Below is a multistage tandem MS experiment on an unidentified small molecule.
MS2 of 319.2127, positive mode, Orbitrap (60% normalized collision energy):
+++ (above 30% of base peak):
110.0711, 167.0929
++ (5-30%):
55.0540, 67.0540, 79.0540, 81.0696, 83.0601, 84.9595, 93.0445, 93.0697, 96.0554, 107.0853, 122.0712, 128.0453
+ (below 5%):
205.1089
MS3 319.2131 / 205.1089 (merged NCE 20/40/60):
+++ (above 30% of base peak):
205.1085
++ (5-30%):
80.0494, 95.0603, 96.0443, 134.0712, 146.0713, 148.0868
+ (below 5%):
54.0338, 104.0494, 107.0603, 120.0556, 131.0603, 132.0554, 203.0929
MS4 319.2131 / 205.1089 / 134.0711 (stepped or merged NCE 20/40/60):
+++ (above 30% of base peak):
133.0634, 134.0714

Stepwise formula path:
C17H27N4O2+, minus C7H14O gives C10H13N4O+, minus C3H5NO gives C7H8N3+
So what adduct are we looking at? [M+H]+. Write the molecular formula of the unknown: C17H26N4O2. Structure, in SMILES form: CN1CCn2nc(NC(=O)CCC3CCCCCC3)cc2C1=O.
